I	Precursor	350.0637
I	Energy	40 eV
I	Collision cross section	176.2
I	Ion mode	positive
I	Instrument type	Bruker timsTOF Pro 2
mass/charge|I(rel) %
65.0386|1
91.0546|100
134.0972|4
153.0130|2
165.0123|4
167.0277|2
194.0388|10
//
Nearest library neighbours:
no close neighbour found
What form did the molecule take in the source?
[M+H]+
Neutral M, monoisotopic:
349.0555
Elemental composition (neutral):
C15H15N3O3S2
Key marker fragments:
91.0546 = benzyl/tropylium
Structure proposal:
CN(Cc1nc2ccsc2c(=O)[nH]1)S(=O)(=O)Cc1ccccc1
